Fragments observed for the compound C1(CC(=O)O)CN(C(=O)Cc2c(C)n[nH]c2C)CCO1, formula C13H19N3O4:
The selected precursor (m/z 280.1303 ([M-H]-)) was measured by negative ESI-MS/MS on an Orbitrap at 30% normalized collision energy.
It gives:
100.0762	0.03
135.0558	0.13
144.0659	1.00
153.0663	0.81
196.1084	0.03
280.1295	0.04
